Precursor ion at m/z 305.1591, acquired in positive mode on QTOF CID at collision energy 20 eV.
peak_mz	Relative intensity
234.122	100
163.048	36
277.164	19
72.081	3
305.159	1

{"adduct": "[M+H]+", "neutral_mass": "304.1511", "formula": "C13H19F3N4O", "fragments": "277.164 C12H20F3N4+, 234.122 C10H15F3N3+, 163.048 C6H6F3N2+", "neutral_losses": "CO (carbon monoxide) to 277.164", "groups": "lactam; tertiary amine; pyrazole; trifluoromethyl", "smiles": "CCC1C(=O)NCCCN1Cc1cc(C(F)(F)F)nn1C", "name": "(3R)-3-ethyl-4-{[1-methyl-3-(trifluoromethyl)-1H-pyrazol-5-yl]methyl}-1,4-diazepan-2-one"}
